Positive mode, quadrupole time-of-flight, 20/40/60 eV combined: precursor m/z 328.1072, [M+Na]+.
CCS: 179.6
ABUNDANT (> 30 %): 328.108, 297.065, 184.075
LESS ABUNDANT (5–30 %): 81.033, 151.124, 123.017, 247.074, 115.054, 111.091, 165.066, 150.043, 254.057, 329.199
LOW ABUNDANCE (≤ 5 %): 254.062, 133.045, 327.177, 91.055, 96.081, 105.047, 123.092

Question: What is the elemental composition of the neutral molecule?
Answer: C15H16FN3O3
Question: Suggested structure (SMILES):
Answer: CNC(=O)NC(=O)CN(Cc1ccco1)c1cccc(F)c1
